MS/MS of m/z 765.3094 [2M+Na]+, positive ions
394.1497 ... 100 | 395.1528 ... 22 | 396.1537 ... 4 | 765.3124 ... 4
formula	C18H21N5O4
instrument	Bruker timsTOF Pro 2
collision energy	20 eV
ccs	253.6
